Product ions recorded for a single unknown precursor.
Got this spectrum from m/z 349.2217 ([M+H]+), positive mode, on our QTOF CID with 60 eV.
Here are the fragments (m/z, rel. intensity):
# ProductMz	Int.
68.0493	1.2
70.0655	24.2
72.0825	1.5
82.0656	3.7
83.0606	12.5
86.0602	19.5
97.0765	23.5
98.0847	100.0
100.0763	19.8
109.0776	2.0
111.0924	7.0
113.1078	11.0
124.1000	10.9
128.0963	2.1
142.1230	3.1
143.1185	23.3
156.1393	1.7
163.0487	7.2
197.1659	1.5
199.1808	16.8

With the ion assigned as [M+H]+, the free molecule has mass 349.2217 - 1.0073 = 348.2144.
Candidates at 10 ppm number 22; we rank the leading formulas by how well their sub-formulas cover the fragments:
C16H27F3N4O +2.1 ppm, 99%
C14H24N10O +2.8 ppm, 98%
C13H28N6O5 +6.6 ppm, 98%
C11H25FN10O2 -0.5 ppm, 96%
C18H28N4O3 -4.9 ppm, 96%
Coverage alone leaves C16H27F3N4O and C14H24N10O tied. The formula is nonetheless C16H27F3N4O (+2.1 ppm, RDBE 4).
Product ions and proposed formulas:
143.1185 C7H15N2O+, loss of C9H13F3N2
100.0763 C5H10NO+, loss of C11H18F3N3
98.0847 C5H10N2+, loss of C11H18F3N2O
97.0765 C5H9N2+, loss of C11H19F3N2O
70.0655 C4H8N+, loss of C12H20F3N3O
Formula C16H27F3N4O - structure CC(C)(C)C(O)CN1CCN(Cc2nccn2CC(F)(F)F)CC1.
